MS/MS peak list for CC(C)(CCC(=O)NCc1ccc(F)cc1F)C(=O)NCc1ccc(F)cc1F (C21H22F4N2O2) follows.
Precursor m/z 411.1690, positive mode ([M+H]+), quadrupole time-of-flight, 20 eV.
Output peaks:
127.036   407 / 240.120   129 / 268.115   999 <C14H16F2NO2+> / 411.168   110 <C21H23F4N2O2+>
Ion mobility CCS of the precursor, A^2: 200.2
